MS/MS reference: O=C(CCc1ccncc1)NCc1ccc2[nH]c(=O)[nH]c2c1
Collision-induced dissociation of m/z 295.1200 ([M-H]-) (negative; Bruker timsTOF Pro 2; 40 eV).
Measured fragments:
<peaks>
  117.0455|16 [C7H5N2-]
  131.0615|3 [C8H7N2-]
  133.0380|2
  145.0407|100 [C8H5N2O-]
  149.0711|30 [C8H9N2O-]
</peaks>
